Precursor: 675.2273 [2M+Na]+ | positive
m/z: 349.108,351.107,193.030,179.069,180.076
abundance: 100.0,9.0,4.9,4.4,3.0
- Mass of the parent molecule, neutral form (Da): 326.1188
- Which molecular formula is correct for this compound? C16H22O5S
- Ion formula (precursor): C32H44NaO10S2+
- Key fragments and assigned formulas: 349.108 C16H22NaO5S+, 193.030 C8H10NaO2S+, 179.069 C8H12NaO3+
- Structure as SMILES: Cc1ccc(S(=O)(=O)C2(C(=O)OCCO)CCCC2)cc1C
- Which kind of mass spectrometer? Bruker timsTOF Pro 2
- Energy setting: stepped 20/40/60 eV
- CCS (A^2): 256.3
